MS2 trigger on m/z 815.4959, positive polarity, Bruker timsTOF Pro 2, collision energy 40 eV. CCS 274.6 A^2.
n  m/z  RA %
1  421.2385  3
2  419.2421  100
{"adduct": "[2M+Na]+", "formula": "C23H32N4O2"}
